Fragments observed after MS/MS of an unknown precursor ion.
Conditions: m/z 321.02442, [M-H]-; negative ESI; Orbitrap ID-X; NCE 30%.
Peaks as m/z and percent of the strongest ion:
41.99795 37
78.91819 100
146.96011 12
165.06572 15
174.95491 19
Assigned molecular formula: C14H15BrN2O2
Q: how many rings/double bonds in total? 8
Translate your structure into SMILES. c1(C(=O)NCC(O)c2cccn2C)ccccc1Br
